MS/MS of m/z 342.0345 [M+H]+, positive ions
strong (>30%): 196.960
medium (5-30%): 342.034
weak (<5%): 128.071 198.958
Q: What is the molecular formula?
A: C14H16BrNO4
Q: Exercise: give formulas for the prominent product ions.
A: 196.960 C8H6BrO+
Q: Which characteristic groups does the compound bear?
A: carboxylic acid, amide, benzene ring, morpholine, aryl bromide
Q: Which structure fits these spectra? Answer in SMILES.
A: Cc1ccc(Br)cc1C(=O)N1CCOC(CC(=O)O)C1
Q: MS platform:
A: Bruker timsTOF Pro 2
Q: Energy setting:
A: 20 eV
